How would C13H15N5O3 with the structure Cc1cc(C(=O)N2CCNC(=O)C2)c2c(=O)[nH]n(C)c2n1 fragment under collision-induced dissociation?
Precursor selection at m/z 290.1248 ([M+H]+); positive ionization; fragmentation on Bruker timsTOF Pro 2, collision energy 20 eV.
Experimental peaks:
**tall (over 30%)** 290.125 233.104
**medium (5 to 30%)** 262.131 190.062
**short (up to 5%)** 244.120 162.067 208.072
